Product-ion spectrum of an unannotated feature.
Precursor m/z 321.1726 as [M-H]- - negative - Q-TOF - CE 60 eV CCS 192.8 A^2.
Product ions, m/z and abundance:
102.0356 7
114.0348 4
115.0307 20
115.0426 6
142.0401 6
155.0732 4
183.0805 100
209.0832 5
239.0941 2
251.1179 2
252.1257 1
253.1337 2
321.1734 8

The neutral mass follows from [M-H]- as 321.1726 + 1.0073 = 322.1799 Da.
10 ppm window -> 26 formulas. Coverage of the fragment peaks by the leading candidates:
C19H22N4O +1.6 ppm, 100%
C16H23FN4O2 -1.9 ppm, 93%
C17H27N2O2P -3.5 ppm, 93%
C12H19FN10 +6.4 ppm, 97%
C16H26N4OS -8.9 ppm, 93%
The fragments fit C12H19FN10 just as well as C19H22N4O, but the true formula is C19H22N4O (+1.6 ppm, RDBE 11).
Formulas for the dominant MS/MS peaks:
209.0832 C12H9N4-, loss of C7H12O
183.0805 C13H11O-, loss of C6H10N4
155.0732 C11H9N-, loss of C8H12N3O
142.0401 C8H4N3-, loss of C11H17NO
115.0426 C8H5N-, loss of C11H16N3O
114.0348 C8H4N-, loss of C11H17N3O
102.0356 C7H4N-, loss of C12H17N3O
We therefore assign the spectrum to O=C(c1ccc(-c2nc(C3CC3)n[nH]2)cc1)N1CC2CCCC2C1, a compound of formula C19H22N4O.
